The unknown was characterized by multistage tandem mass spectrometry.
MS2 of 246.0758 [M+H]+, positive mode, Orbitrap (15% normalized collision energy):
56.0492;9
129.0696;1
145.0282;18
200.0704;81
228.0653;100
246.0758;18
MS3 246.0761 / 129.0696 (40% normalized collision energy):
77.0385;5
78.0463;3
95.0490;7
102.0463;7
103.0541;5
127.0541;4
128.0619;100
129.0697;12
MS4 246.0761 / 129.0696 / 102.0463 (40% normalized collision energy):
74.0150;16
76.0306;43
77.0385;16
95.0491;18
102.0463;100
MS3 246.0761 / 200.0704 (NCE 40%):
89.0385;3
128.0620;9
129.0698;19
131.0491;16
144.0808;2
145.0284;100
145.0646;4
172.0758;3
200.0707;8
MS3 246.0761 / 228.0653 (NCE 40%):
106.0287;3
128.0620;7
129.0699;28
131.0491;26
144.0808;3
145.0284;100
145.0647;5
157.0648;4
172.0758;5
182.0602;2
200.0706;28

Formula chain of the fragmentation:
C13H12NO4+, minus CH2O2 gives C12H10NO2+
C13H12NO4+, minus H2O gives C13H10NO3+
1. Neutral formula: C13H11NO4
2. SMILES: C1(NC(=O)c2cc3ccccc3o2)(C(=O)O)CC1
